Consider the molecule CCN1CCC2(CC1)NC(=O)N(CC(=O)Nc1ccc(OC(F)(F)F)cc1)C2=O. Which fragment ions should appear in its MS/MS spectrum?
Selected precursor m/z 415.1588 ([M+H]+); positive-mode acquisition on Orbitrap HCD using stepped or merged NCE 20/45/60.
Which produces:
peak_mz = 58.0648 | ab = 0.110 | label = C3H8N+
peak_mz = 110.0596 | ab = 0.085 | label = C6H8NO+
peak_mz = 110.0960 | ab = 0.024 | label = C7H12N+
peak_mz = 125.0706 | ab = 0.057 | label = C6H9N2O+
peak_mz = 126.0909 | ab = 0.023 | label = C7H12NO+
peak_mz = 153.1018 | ab = 0.695 | label = C8H13N2O+
peak_mz = 181.0969 | ab = 0.021 | label = C9H13N2O2+
peak_mz = 182.1286 | ab = 0.220 | label = C9H16N3O+
peak_mz = 210.1236 | ab = 0.367 | label = C10H16N3O2+
peak_mz = 238.1184 | ab = 0.028 | label = C11H16N3O3+
peak_mz = 415.1585 | ab = 1.000 | label = C18H22F3N4O4+
